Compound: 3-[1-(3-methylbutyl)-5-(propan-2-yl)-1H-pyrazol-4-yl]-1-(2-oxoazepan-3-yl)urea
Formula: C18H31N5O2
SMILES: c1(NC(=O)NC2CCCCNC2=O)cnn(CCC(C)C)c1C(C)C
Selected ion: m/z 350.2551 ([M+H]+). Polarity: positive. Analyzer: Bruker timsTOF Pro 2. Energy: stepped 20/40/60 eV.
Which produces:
    mass=222.1611, height=100.0
    mass=129.1029, height=99.9
    mass=84.0817, height=47.7
    mass=196.1816, height=22.4
    mass=152.0825, height=20.8
    mass=110.0355, height=11.7
    mass=350.2558, height=11.2
    mass=155.0822, height=5.7
Ion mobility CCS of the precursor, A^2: 197.3
